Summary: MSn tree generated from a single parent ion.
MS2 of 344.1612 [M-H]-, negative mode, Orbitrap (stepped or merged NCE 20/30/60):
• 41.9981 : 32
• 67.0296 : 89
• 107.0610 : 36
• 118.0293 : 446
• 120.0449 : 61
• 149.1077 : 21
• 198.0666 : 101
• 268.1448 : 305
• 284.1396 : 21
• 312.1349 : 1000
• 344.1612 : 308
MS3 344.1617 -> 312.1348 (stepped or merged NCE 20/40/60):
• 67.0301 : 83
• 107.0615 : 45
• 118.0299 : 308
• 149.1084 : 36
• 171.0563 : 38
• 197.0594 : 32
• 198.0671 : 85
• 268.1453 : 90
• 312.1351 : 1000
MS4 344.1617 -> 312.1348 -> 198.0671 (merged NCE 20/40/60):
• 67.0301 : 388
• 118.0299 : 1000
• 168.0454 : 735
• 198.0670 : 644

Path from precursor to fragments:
C18H22N3O4- -(CH4O)-> C17H18N3O3- -(C6H10O2)-> C11H8N3O-
Formula: C18H23N3O4
Smiles: c1c(O)cccc1C(NC(=O)c1ccnn1C(CC)CC)C(=O)OC
